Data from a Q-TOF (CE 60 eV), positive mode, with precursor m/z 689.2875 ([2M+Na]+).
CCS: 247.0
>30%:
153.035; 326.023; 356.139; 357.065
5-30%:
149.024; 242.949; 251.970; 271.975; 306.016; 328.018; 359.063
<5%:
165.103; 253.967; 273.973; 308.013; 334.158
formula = C17H20FN3O3
fragments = 165.103 C9H13N2O+; 153.035 C8H6FO2+
rdbe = 9
groups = amide, methoxy, benzene ring, aryl fluoride
smiles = c1cc(C(=O)NC2CCC(Cc3nnc(C)o3)C2)cc(F)c1OC
name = 3-fluoro-4-methoxy-N-[(1S,3R)-3-[(5-methyl-1,3,4-oxadiazol-2-yl)methyl]cyclopentyl]benzamide
